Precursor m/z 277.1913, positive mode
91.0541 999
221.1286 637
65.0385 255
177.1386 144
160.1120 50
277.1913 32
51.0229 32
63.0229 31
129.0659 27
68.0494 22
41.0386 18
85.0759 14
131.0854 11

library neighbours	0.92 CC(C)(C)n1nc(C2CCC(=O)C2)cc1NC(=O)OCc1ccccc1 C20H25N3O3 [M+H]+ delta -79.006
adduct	[M+H]+
neutral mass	276.1838
formula	C16H24N2O2
precursor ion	C16H25N2O2+
fragments	221.1286 C12H17N2O2+; 177.1386 C11H17N2+; 160.1120 C11H14N+; 91.0541 C7H7+; 65.0385 C5H5+
smiles	CC(C)(C)OC(=O)NC1CCN(Cc2ccccc2)C1
instrument	Orbitrap ID-X, MSn scans merged into one pseudo-MS2
collision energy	NCE 15/20/30/40/60 merged
